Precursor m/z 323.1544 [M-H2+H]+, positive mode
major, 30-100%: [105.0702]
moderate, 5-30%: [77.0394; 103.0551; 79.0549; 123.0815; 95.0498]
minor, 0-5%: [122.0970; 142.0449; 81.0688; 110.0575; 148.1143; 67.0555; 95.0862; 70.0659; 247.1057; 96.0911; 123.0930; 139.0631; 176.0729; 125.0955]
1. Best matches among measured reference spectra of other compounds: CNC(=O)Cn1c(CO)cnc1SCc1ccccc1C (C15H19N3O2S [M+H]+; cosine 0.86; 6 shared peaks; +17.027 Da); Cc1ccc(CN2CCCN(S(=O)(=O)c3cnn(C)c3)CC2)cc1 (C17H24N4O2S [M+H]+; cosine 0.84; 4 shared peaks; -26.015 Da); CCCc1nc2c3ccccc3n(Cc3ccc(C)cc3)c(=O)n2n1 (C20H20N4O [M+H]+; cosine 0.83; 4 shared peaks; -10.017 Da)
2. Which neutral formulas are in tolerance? C16H30Cl2O2 (+1.5 ppm), C15H24N4O2S (+2.4 ppm), C20H21FN2O (-3.1 ppm); 32 CHNOPSFCl formulas within 10 ppm
3. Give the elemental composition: C15H24N4O2S
4. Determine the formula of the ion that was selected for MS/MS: C15H23N4O2S+
5. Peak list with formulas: 123.0815 C8H11O+; 122.0970 C8H12N+; 105.0702 C8H9+; 103.0551 C8H7+; 95.0498 C6H7O+; 81.0688 C6H9+; 79.0549 C6H7+; 77.0394 C6H5+
6. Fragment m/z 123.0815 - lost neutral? C7H12N4OS
7. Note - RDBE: 6
8. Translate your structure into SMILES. CCOC1CC(N(C)CC(=O)Nc2nncs2)C12CCCC2
9. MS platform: Bruker timsTOF Pro 2
10. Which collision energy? 40 eV
11. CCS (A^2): 177.3
